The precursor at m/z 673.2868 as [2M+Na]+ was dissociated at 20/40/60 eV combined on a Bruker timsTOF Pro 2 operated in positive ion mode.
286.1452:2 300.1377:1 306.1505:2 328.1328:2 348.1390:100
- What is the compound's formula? C17H21F2NO3
- SMILES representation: O=C(c1ccccc1OC(F)F)N1CCOC2(CCCCC2)C1
